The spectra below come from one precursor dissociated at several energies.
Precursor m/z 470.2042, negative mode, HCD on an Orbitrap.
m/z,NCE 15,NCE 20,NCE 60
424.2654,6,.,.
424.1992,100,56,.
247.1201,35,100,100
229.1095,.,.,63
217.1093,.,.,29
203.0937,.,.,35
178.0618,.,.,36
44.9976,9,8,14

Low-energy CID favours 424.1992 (C22H26N5O4-), whereas high-energy CID favours 247.1201 (C12H15N4O2-).
- Precursor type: [M+HCOO]-
- Candidate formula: C22H27N5O4
- Which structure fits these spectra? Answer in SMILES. CCOc1ccc(NC(=O)Cn2c(N3CCOCC3)nc3cc(C)n(C)c3c2=O)cc1
- What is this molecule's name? 2-[5,6-DIMETHYL-2-(MORPHOLIN-4-YL)-4-OXO-3H,4H,5H-PYRROLO[3,2-D]PYRIMIDIN-3-YL]-N-(4-ETHOXYPHENYL)ACETAMIDE
